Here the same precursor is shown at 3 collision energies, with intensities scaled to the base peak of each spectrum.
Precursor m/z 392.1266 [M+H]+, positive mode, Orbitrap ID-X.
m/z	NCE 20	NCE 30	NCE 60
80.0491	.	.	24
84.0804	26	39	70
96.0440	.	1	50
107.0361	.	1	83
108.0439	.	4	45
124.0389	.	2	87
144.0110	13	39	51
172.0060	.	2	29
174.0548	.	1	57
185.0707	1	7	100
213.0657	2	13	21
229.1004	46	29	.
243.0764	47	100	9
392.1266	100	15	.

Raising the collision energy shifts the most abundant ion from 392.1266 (C18H22N3O5S+) to 185.0707 (C11H9N2O+).
formula: C18H21N3O5S
smiles: c1(C(=O)Nc2ccc3c(c2)OCO3)cc(S(=O)(=O)N2CCCCC2)cn1C
